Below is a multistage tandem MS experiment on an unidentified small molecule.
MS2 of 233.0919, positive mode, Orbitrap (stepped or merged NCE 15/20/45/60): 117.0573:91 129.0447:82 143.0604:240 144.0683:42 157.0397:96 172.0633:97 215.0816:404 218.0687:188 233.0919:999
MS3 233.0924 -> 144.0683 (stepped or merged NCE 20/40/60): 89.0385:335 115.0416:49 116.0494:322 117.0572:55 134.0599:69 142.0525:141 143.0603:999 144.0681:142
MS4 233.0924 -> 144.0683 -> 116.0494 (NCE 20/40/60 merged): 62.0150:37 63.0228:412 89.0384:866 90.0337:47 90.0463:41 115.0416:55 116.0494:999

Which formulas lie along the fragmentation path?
C12H13N2O3+ -(C3H5O3)-> C9H8N2+ -(CH2N)-> C8H6N+
1. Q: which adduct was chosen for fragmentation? [M+H]+
2. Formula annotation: C12H12N2O3
3. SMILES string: O(C)c1ccc(C)cc1-n1ccc(C(=O)O)n1
